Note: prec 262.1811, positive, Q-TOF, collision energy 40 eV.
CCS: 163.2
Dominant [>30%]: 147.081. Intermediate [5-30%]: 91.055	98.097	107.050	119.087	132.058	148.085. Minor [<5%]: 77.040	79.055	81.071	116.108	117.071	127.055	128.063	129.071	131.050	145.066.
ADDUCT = [M+H]+
FORMULA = C16H23NO2
GROUPS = phenol; alcohol; secondary amine; benzene ring
SMILES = C1CCCC(O)C1NC1CCCc2c(O)cccc21
